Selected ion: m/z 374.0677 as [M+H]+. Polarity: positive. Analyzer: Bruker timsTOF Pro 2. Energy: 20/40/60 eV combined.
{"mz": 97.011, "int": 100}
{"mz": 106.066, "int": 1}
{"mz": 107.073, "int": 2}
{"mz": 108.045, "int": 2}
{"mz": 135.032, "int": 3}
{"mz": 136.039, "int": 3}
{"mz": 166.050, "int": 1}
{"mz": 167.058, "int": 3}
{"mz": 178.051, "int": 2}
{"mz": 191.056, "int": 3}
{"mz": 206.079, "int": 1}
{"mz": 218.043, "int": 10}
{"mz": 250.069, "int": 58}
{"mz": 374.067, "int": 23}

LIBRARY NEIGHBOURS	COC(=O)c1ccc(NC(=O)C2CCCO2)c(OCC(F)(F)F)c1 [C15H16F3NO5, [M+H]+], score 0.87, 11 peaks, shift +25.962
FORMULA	C16H14F3NO4S
GROUPS	ester, amide, methoxy, benzene ring, thiophene, trifluoromethyl
SMILES	COC(=O)c1ccc(NC(=O)Cc2ccsc2)c(OCC(F)(F)F)c1
NAME	methyl 4-[2-(thiophen-3-yl)acetamido]-3-(2,2,2-trifluoroethoxy)benzoate
